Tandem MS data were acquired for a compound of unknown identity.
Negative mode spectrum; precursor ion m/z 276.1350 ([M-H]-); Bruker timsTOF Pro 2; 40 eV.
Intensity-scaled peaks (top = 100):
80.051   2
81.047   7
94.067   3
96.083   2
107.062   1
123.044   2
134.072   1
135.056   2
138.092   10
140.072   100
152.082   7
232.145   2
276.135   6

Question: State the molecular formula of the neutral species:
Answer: C14H19N3O3
Question: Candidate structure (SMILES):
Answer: Cn1cc(CCC(=O)NC2CC(C(=O)O)C3CC23)cn1
